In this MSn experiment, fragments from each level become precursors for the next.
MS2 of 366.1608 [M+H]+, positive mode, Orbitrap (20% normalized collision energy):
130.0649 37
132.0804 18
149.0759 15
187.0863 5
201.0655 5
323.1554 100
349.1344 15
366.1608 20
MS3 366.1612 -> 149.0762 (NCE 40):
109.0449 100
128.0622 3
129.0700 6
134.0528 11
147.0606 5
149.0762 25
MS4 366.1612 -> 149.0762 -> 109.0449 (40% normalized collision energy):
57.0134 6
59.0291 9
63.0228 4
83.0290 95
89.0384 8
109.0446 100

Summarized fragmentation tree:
C21H21FN3O2+ -(C11H11N3O2)-> C10H10F+ -(C3H4)-> C7H6F+
Which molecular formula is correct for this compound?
C21H20FN3O2
Output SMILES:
NC(=O)c1cn(CC(=O)N2CCCC2c2ccc(F)cc2)c2ccccc12
